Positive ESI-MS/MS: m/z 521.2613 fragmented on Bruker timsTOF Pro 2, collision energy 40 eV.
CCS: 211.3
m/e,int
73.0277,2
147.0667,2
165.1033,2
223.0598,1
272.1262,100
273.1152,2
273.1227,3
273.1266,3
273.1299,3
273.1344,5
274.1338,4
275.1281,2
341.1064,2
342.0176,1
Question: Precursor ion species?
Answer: [2M+Na]+
Question: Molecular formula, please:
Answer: C14H19NO3
Question: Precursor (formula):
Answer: C28H38N2NaO6+
Question: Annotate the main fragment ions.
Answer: 272.1262 C14H19NNaO3+
Question: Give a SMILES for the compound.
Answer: COc1ccccc1CC(=O)N1CCCC(O)C1
